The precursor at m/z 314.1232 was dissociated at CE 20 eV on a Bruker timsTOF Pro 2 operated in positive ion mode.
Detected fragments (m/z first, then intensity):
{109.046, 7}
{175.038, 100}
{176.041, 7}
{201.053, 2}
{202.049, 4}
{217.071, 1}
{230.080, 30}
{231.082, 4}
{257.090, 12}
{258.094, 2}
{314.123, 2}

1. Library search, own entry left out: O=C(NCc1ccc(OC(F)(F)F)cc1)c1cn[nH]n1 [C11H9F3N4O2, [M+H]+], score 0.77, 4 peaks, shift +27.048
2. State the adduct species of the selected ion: [M+H]+
3. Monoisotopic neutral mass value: 313.1150
4. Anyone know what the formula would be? C13H14F3N5O
5. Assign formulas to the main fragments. 230.080 C11H11F3NO+, 202.049 C9H7F3NO+, 175.038 C8H6F3O+
6. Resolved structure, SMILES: Cn1nnnc1CNC1(c2cccc(OC(F)(F)F)c2)CC1
